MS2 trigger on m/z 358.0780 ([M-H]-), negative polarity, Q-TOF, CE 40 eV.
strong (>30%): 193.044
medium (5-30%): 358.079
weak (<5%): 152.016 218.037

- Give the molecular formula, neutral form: C18H18ClN3OS
- Known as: 2-[(6-chloro-1,2,3,4-tetrahydroisoquinolin-2-yl)methyl]-5,6-dimethyl-3H,4H-thieno[2,3-d]pyrimidin-4-one
- Top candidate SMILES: Cc1sc2nc(CN3CCc4cc(Cl)ccc4C3)[nH]c(=O)c2c1C
